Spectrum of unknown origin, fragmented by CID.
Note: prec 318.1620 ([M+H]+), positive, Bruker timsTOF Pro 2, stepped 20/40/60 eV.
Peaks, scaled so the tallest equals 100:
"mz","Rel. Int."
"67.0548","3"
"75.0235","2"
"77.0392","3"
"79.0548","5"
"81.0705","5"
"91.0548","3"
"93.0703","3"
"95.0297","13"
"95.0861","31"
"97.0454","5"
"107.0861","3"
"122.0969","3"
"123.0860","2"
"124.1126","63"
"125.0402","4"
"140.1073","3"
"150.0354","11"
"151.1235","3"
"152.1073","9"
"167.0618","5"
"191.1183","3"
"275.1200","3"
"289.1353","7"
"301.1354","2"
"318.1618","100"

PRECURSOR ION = C17H21FN3O2+
FORMULA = C17H20FN3O2
SMILES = Fc1cccc(OCc2noc(C34CCCCC3CNC4)n2)c1
